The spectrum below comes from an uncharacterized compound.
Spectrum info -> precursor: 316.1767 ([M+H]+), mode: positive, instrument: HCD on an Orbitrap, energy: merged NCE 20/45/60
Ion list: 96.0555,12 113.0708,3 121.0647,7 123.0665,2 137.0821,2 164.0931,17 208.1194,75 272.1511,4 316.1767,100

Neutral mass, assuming [M+H]+: 316.1767 - 1.0073 = 315.1694 Da.
Elemental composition C16H21N5O2 (-0.3 ppm, RDBE 9), picked from 12 formulas within 5 ppm.
Peak-by-peak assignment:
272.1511 C14H18N5O+, loss of C2H4O
208.1194 C9H14N5O+, loss of C7H8O
164.0931 C7H10N5+, loss of C9H12O2
121.0647 C8H9O+, loss of C8H13N5O; methoxybenzyl
Portions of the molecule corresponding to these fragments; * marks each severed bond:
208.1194 *Cc1c(N)nc(N2CCOCC2)nc1N
121.0647 *Cc1ccc(OC)cc1
The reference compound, COc1ccc(Cc2c(N)nc(N3CCOCC3)nc2N)cc1, has the formula C16H21N5O2.
